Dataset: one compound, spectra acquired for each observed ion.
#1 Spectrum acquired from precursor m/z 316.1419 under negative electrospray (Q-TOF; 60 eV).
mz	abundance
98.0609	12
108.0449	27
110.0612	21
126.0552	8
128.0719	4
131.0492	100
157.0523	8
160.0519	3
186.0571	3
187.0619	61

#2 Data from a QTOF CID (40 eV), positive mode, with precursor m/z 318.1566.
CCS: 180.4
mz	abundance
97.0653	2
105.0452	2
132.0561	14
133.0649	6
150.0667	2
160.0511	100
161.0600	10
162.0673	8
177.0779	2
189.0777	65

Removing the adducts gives 317.1492 from 316.1419 as [M-H]-, 317.1493 from 318.1566 as [M+H]+.
Which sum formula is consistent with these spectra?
C15H19N5O3
Which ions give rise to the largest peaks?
from the [M+H]+ precursor, 189.0777 C9H9N4O+; 162.0673 C8H8N3O+; 160.0511 C8H6N3O+; 132.0561 C7H6N3+
Proposed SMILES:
C1(CNC(=O)c2cnc3n[nH]c(C)c3c2)(C(N)=O)CCOCC1
